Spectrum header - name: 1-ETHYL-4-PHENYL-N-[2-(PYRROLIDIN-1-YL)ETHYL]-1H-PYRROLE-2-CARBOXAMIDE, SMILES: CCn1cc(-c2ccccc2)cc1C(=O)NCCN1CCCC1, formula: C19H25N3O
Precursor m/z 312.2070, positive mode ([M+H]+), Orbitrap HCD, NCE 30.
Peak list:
peaks = [(98.0961, 3), (141.1019, 23), (198.0913, 16), (241.1336, 100), (312.2072, 13)]
